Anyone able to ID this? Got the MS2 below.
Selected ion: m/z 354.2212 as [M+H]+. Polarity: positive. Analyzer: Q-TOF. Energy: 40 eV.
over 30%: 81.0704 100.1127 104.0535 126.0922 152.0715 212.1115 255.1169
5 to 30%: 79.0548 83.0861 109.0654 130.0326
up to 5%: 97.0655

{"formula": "C18H31N3O2S", "smiles": "CC1CCN(C(=O)NC2CCC(C(=O)N3CCSCC3)CC2)CC1"}
